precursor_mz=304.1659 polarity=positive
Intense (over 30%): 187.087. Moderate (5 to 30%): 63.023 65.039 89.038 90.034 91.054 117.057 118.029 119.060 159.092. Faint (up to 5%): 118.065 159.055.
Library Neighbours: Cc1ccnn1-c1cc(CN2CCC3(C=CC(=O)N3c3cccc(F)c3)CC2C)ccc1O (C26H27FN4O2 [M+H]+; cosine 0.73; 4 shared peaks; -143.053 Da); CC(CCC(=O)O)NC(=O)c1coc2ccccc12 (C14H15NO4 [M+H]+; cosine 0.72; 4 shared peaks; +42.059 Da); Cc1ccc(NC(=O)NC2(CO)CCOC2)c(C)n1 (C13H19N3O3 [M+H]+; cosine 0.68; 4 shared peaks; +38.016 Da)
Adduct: [M+H]+
Neutral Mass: 303.1583
Candidate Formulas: C16H21N3O3 (+1.1 ppm), C9H21N9OS (-1.2 ppm), C13H25ClF3NO (+3.1 ppm), C12H25F3NO2P (+3.7 ppm); 12 CHNOPSFCl formulas within 5 ppm
Formula: C16H21N3O3
Smiles: C1CN(c2ccc(C(=O)NCCCC(=O)OC)cc2)N=C1C
Instrument: Orbitrap ID-X, MSn scans merged into one pseudo-MS2
Collision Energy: merged NCE 15/20/40/60
